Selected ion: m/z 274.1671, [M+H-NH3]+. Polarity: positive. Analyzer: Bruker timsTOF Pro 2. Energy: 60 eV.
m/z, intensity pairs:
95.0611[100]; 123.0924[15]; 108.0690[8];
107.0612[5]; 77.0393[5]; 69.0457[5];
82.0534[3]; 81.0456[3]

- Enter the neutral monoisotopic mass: 290.1855
- Formulas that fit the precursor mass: C11H23FN6O2 (-1.0 ppm), C16H25F3O (+2.1 ppm), C12H27N4O2P (-2.7 ppm), C14H22N6O (+3.0 ppm), C11H26N6OS (-8.6 ppm); 13 CHNOPSFCl formulas within 10 ppm
- Proposed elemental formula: C14H22N6O
- Formula, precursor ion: C14H20N5O+
- Assign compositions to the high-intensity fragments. 123.0924 C7H11N2+; 108.0690 C6H8N2+; 95.0611 C5H7N2+
- Double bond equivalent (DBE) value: 7
- Compound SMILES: CCn1ccnc1C(C)NC(=O)c1cc(C(C)(C)N)n[nH]1
